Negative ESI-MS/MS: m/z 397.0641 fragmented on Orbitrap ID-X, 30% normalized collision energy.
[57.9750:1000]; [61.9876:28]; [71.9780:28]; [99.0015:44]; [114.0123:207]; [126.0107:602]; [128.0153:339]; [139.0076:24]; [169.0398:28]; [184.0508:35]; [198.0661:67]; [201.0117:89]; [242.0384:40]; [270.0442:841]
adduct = [M-H]-
neutral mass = 398.0717
candidate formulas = C18H15ClN6OS (-0.7 ppm), C16H24Cl2O5S (-1.9 ppm), C15H10N8O6 (-2.4 ppm), C14H13F2N6O4P (+2.5 ppm); 119 CHNOPSFCl formulas within 5 ppm
formula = C18H15ClN6OS
precursor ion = C18H14ClN6OS-
smiles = Cc1nnc(SCc2nc3ccccc3c(=O)n2-c2ccccc2Cl)n1N
